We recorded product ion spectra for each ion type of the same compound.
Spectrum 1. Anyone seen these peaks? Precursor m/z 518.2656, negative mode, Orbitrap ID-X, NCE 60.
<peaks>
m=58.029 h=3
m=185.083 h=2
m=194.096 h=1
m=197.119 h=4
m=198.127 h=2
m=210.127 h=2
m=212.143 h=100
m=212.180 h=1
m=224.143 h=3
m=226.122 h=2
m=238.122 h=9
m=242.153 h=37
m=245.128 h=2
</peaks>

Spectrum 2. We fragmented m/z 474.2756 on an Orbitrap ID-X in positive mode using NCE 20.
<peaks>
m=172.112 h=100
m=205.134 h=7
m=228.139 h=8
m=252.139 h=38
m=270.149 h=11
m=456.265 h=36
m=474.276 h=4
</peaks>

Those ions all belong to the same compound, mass 473.2674 from 518.2656 as [M+HCOO]-, 473.2683 from 474.2756 as [M+H]+.
Q: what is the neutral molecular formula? C29H35N3O3. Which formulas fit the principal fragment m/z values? from the [M+H]+ precursor, 456.265 C29H34N3O2+, 270.149 C17H20NO2+, 252.139 C17H18NO+, 228.139 C15H18NO+, 172.112 C12H14N+. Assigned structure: CCc1cccc2c3c([nH]c12)C(CC)(CC(=O)NCC1CC(=O)N(Cc2ccccc2)C1)OCC3.
